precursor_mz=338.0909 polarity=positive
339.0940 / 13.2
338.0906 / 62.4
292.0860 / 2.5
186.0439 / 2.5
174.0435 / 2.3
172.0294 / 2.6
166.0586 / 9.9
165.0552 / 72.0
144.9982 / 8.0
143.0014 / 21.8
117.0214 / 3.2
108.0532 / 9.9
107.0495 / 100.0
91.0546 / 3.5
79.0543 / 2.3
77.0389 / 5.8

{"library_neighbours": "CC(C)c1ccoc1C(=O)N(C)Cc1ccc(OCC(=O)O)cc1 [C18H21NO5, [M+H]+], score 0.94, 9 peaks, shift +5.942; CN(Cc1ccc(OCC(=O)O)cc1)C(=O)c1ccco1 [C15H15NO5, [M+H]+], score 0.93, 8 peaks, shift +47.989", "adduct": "[M+H]+", "neutral_mass": "337.0829", "formula": "C15H16ClN3O4", "fragments": "165.0552 C9H9O3+; 143.0014 C5H4ClN2O+; 107.0495 C7H7O+; 91.0546 C7H7+; 77.0389 C6H5+", "name": "2-(4-{[1-(4-chloro-1-methyl-1H-pyrazol-5-yl)-N-methylformamido]methyl}phenoxy)acetic acid", "smiles": "CN(Cc1ccc(OCC(=O)O)cc1)C(=O)c1c(Cl)cnn1C", "instrument": "Bruker timsTOF Pro 2", "collision_energy": "20/40/60 eV combined", "ccs": "164.7"}
